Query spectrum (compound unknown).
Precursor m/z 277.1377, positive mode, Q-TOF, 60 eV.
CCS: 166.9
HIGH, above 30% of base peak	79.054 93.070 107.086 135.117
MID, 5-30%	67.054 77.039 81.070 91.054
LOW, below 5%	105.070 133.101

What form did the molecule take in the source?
[M+H]+
Top-ranked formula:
C15H20N2OS
Proposed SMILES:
Cc1cnc(NC(=O)C23CC4CC(CC(C4)C2)C3)s1
